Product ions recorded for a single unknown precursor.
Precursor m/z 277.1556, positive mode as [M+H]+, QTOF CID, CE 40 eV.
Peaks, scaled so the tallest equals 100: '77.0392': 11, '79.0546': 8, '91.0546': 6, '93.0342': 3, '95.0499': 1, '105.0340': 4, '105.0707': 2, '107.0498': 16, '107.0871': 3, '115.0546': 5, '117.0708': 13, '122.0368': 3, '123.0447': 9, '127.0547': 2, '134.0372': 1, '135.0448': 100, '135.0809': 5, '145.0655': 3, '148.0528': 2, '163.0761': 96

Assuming [M+H]+, subtracting the adduct gives 277.1556 - 1.0073 = 276.1483 Da for the neutral.
Exam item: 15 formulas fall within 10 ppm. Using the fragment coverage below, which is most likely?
C8H20N8OS +0.9 ppm, 50%
C15H20N2O3 +3.4 ppm, 99%
C10H21ClN6O +6.5 ppm, 75%
C9H21N6O2P +7.1 ppm, 57%
C8H17FN8O2 +9.0 ppm, 65%
Of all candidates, C15H20N2O3 explains the product ions best (+3.4 ppm, RDBE 7).
Explaining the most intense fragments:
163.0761 C10H11O2+, loss of C5H10N2O
135.0448 C8H7O2+, loss of C7H14N2O
123.0447 C7H7O2+, loss of C8H14N2O
117.0708 C9H9+, loss of C6H12N2O3
107.0498 C7H7O+, loss of C8H14N2O2
79.0546 C6H7+, loss of C9H14N2O3
77.0392 C6H5+, loss of C9H16N2O3; phenyl
Taken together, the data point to O1CCCOc2cccc(CNC3CCCNC3=O)c21 (C15H20N2O3).
